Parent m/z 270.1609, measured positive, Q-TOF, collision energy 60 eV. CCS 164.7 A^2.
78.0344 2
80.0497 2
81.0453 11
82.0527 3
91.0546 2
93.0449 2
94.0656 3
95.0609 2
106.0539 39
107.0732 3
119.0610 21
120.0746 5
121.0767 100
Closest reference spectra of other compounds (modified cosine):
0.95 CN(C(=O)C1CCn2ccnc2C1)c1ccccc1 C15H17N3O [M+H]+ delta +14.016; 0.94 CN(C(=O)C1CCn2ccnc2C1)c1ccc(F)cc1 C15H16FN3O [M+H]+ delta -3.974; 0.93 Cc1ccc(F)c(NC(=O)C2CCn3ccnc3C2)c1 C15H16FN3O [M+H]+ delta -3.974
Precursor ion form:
[M+H]+
What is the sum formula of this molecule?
C16H19N3O
Assigned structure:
Cc1ccc(N(C)C(=O)C2CCn3ccnc3C2)cc1
